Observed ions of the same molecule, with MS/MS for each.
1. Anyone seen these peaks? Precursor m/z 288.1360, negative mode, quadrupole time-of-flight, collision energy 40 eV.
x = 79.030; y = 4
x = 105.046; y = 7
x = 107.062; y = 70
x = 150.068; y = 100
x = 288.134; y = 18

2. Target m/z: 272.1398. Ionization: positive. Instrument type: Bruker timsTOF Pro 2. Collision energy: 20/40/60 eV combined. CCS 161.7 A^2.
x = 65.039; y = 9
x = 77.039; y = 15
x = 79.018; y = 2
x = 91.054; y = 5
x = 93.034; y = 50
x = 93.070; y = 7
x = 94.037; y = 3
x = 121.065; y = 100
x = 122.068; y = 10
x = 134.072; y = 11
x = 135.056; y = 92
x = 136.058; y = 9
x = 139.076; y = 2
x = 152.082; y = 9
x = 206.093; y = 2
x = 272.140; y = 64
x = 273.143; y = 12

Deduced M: 289.1433 from 288.1360 as [M-H]-; 289.1431 from 272.1398 as [M+H-H2O]+.
Q: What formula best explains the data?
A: C15H19N3O3
Q: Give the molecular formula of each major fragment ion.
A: from the [M-H]- precursor, 150.068 C7H8N3O-, 107.062 C6H7N2-, 105.046 C6H5N2-, 79.030 C4H3N2-
Q: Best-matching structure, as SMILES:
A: O=C(NC1C2CCC(C2)C1C(=O)O)c1cc2n(n1)CCC2
